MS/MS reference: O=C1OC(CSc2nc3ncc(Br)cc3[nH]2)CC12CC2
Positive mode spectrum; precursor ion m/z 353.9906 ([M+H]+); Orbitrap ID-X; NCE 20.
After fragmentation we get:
**Dominant, 30-100%** 353.9904
**Intermediate, 5-30%** 335.9802 229.9384 125.0594
**Minor, 0-5%** 79.0539 107.0488 97.0645 81.0696
